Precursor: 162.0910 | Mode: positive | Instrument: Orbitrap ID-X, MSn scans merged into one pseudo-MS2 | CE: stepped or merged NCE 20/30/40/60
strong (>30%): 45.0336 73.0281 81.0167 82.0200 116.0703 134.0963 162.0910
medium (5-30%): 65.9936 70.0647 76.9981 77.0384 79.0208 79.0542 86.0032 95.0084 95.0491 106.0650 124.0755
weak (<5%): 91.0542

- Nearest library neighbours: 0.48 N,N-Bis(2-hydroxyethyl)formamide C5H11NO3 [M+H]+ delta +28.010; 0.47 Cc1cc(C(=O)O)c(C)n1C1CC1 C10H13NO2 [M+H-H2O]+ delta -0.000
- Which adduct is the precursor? [M+H-2H2O]+
- What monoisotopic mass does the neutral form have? 197.1052
- Formula: C10H15NO3
- Top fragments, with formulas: 134.0963 C9H12N+, 70.0647 C4H8N+, 45.0336 C2H5O+
- Determine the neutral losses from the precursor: CO (carbon monoxide) to 134.0963
- Structure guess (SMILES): CC(C)(C)c1cnc(CCC(=O)O)o1
